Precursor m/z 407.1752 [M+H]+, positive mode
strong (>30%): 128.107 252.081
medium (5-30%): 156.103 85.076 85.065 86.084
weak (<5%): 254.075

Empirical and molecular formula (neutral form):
C19H26N4O4S
Precursor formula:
C19H27N4O4S+
Top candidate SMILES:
C1CN(C(=O)C(C)NC(=O)C(C)(C)C)CCN1S(=O)(=O)c1ccc(C#N)cc1
So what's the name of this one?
N-{1-[4-(4-cyanobenzenesulfonyl)piperazin-1-yl]-1-oxopropan-2-yl}-2,2-dimethylpropanamide
Which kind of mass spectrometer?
Bruker timsTOF Pro 2
Collision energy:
40 eV
Collision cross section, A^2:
196.6
